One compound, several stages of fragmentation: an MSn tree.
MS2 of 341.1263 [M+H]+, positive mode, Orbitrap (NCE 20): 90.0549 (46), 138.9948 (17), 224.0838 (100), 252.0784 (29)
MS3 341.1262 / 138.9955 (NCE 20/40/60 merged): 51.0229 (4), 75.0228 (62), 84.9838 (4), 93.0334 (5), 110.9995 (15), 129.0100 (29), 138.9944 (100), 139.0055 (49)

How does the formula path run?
C16H22ClN2O4+, minus C9H18N2O3 gives C7H4ClO+
1. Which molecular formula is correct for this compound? C16H21ClN2O4
2. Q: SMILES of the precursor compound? CC(C)CC(NC(=O)c1ccc(Cl)cc1)C(=O)NCCC(=O)O
